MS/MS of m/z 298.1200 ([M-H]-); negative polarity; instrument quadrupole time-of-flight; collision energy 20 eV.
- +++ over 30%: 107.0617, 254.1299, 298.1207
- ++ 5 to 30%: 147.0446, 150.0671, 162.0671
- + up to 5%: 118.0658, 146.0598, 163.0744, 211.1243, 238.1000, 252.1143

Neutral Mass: 299.1270
Precursor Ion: C16H16N3O3-
Fragments: 254.1299 C15H16N3O-, 252.1143 C15H14N3O-, 162.0671 C8H8N3O-, 150.0671 C7H8N3O-, 147.0446 C9H7O2-, 107.0617 C6H7N2-
Neutral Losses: CO2 (carbon dioxide) to 254.1299; CH2O2 (formic acid (or H2O + CO)) to 252.1143
Formula: C16H17N3O3
Rdbe: 10
Groups: carboxylic acid; amide; benzene ring; pyrimidine
Smiles: Cc1ncc(C(=O)NC(Cc2ccccc2)C(=O)O)c(C)n1
